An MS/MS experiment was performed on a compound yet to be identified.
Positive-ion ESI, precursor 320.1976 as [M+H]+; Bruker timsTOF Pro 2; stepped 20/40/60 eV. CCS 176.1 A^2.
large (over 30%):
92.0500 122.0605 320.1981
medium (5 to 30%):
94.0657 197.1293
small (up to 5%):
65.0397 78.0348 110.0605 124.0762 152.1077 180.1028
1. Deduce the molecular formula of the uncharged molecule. C17H25N3O3
2. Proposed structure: COc1ncccc1CN1CCC(C2OCCC2C(N)=O)CC1
